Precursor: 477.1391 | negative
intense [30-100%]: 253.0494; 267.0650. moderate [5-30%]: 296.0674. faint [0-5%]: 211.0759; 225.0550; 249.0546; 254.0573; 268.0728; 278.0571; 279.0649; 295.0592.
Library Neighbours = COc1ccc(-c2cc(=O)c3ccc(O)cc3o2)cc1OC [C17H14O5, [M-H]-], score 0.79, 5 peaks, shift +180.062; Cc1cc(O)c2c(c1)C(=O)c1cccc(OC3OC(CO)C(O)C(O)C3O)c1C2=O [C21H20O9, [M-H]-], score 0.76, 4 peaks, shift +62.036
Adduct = [M+HCOO]-
Formula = C22H24O9
Precursor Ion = C23H25O11-
Instrument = Orbitrap ID-X
Collision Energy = NCE 60%
